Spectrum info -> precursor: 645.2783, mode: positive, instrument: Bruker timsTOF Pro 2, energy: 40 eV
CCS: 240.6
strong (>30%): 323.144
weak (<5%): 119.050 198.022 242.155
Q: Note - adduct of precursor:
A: [2M+H]+
Q: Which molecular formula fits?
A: C16H22N2O3S
Q: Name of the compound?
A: [3-(2-cyclobutylpyrrolidine-1-carbonyl)phenyl]methanesulfonamide
Q: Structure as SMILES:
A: NS(=O)(=O)Cc1cccc(C(=O)N2CCCC2C2CCC2)c1
